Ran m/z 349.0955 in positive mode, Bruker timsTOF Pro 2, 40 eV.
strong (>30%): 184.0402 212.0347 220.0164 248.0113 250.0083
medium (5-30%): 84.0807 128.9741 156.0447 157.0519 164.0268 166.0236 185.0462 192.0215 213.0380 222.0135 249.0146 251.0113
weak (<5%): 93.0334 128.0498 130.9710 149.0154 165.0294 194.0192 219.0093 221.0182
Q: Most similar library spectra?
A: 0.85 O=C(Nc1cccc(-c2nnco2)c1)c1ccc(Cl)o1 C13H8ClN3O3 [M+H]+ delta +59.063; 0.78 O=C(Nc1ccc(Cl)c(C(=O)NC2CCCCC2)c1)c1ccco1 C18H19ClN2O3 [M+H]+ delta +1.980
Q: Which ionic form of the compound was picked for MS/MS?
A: [M+H]+
Q: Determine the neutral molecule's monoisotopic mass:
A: 348.0877
Q: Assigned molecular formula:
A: C17H17ClN2O4
Q: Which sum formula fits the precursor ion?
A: C17H18ClN2O4+
Q: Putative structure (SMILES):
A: O=C(Nc1cccc(C(=O)N2CCCC(O)C2)c1)c1ccc(Cl)o1
